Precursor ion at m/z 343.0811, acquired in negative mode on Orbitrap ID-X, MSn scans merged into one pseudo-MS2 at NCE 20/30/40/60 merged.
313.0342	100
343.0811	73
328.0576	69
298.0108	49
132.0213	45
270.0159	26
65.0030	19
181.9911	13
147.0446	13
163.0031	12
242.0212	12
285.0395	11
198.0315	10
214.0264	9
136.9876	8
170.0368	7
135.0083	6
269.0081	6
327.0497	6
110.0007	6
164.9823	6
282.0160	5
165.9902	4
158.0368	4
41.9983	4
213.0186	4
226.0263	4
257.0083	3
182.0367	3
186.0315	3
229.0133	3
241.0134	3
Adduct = [M-H]-
Formula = C18H16O7
Fragments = 328.0576 C17H12O7-; 313.0342 C16H9O7-; 163.0031 C8H3O4-; 147.0446 C9H7O2-; 132.0213 C8H4O2-
Neutral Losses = CH3 (a methyl radical) to 328.0576
Np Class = Shikimates and Phenylpropanoids; Flavonoids
Smiles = COc1ccc(-c2cc(=O)c3c(O)c(OC)c(O)cc3o2)cc1OC
Name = Eupatilin
Reported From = Chrysanthemum indicum, Artemisia argyi, Centaurea cuneifolia, Artemisia ludoviciana and 37 more
